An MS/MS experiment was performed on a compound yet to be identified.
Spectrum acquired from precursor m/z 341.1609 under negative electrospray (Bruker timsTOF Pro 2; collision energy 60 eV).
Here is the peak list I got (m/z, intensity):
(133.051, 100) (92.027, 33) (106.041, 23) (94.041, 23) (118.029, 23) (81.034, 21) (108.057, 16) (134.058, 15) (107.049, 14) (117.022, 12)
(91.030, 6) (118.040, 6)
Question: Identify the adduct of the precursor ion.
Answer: [M-H]-
Question: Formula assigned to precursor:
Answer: C18H21N4O3-
Question: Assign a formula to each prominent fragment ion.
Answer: 133.051 C6H5N4-, 118.029 C7H4NO-, 106.041 C5H4N3-, 94.041 C4H4N3-, 92.027 C4H2N3-
Question: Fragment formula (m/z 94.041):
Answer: C4H4N3-
Question: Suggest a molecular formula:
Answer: C18H22N4O3
Question: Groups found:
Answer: amide, methoxy, benzene ring, pyrrolidine
Question: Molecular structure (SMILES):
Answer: COC1CC(c2ncn[nH]2)N(C(=O)c2ccc(OCC3CC3)cc2)C1
